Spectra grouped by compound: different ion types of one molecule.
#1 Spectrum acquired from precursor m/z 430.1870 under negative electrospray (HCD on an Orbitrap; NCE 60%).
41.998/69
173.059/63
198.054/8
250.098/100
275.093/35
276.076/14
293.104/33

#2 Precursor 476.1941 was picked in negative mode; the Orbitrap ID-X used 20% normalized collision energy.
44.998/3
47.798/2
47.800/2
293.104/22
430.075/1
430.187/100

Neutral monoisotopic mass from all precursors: 431.1943 from 430.1870 as [M-H]-; 431.1959 from 476.1941 as [M+HCOO]-.
{"formula": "C24H25N5O3", "fragments": "from the [M-H]- precursor, 293.104 C16H13N4O2-; 275.093 C16H11N4O-; 250.098 C15H12N3O-; 173.059 C9H7N3O-; 41.998 CNO-", "smiles": "C=CC(=O)N1CCCC(n2nc(-c3ccc(Oc4ccccc4)cc3)c(C(N)=O)c2N)C1", "name": "Btk inhibitor 2"}
